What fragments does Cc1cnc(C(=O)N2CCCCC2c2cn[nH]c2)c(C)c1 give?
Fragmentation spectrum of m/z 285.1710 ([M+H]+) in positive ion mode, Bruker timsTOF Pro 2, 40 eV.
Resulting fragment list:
mz:106.066 int:100 = C7H8N+; mz:79.055 int:12; mz:77.040 int:7 = C6H5+; mz:124.076 int:5; mz:107.061 int:4 = C6H7N2+; mz:80.050 int:3 = C5H6N+; mz:135.093 int:2 = C8H11N2+; mz:81.045 int:2 = C4H5N2+
